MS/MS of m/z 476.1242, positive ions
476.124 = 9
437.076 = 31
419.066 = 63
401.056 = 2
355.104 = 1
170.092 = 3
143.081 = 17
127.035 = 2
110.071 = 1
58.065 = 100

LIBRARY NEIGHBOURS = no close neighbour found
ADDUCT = [M+H]+
NEUTRAL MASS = 475.1160
FORMULA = C18H23F2N5O4S2
SMILES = CC(Nc1cc(NS(=O)(=O)N2CCC2)nc(SCc2cccc(F)c2F)n1)C(O)CO
INSTRUMENT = Orbitrap ID-X
COLLISION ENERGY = 30% (normalized)
